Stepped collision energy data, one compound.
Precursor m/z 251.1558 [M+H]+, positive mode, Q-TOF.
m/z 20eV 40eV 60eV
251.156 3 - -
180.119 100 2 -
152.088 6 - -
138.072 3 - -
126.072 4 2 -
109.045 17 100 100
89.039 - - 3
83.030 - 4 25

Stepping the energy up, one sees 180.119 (C11H15FN+) lose its lead to 109.045 (C7H6F+).
Major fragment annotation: 180.119 C11H15FN+, 109.045 C7H6F+. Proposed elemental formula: C14H19FN2O. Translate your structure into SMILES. CC(N)C(=O)N(Cc1ccccc1F)C1CCC1.
